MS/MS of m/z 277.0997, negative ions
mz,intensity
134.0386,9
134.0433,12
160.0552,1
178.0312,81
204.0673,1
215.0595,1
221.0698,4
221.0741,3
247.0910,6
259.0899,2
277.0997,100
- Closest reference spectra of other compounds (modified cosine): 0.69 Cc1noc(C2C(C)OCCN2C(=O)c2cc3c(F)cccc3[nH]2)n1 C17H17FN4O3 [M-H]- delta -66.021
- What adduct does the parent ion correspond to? [M-H]-
- Molecular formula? C14H15FN2O3
- Annotate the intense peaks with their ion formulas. 247.0910 C13H12FN2O2-, 134.0433 C8H5FN-
- Present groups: amide; alcohol; benzene ring; indole; morpholine; aryl fluoride
- SMILES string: c12ccc(F)cc1cc(C(=O)N1CCOC(CO)C1)[nH]2
- Instrument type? Bruker timsTOF Pro 2
- Energy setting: 20 eV
- Collision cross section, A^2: 159.1
